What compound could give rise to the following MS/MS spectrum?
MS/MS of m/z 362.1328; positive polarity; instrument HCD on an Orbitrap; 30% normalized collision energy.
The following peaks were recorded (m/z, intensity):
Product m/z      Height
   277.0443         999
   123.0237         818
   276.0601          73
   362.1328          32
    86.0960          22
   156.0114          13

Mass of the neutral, [M+H]+ basis: 362.1328 - 1.0073 = 361.1255 Da
Formula: C18H20FN3O2S, -1.4 ppm, RDBE 10 (one of 43 candidates at 5 ppm).
Observed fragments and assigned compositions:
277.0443 C13H10FN2O2S+, loss of C5H11N
276.0601 C13H11FN3OS+, loss of C5H10O
123.0237 C7H4FO+, loss of C11H17N3OS
Structural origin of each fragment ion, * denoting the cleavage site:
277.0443 *C(=O)CCc1csc(NC(=O)c2ccc(F)cc2)n1
123.0237 *C(=O)c1ccc(F)cc1
Formula C18H20FN3O2S - structure O=C(CCc1csc(NC(=O)c2ccc(F)cc2)n1)NC1CCCC1.
